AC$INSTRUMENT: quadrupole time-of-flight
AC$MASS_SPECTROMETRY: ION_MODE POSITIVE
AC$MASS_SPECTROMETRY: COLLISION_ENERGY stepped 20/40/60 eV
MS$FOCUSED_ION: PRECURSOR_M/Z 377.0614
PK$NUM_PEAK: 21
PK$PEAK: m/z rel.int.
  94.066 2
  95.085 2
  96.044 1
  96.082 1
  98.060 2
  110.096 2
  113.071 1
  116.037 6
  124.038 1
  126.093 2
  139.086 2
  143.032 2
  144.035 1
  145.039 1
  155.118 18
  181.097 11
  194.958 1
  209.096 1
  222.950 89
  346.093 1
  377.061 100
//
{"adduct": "[M+H]+", "formula": "C16H17BrN4O2", "smiles": "O=C1CC2(CCN(C(=O)c3c[nH]c4ncc(Br)cc34)CC2)CN1"}
